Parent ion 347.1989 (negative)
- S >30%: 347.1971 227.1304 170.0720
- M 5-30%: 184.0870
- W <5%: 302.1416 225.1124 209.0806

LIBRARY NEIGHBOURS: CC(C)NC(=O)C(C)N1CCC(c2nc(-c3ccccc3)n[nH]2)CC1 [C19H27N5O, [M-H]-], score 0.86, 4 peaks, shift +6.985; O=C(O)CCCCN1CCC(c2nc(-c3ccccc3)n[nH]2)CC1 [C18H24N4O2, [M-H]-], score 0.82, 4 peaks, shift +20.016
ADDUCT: [M-H]-
NEUTRAL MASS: 348.2062
FORMULA: C20H24N6
SMILES: c1ccc(-c2n[nH]c(C3CCN(Cc4cnn5c4CCC5)CC3)n2)cc1
NAME: 4-(3-phenyl-1H-1,2,4-triazol-5-yl)-1-({4H,5H,6H-pyrrolo[1,2-b]pyrazol-3-yl}methyl)piperidine
INSTRUMENT: Bruker timsTOF Pro 2
COLLISION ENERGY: 20/40/60 eV combined
CCS: 216.6
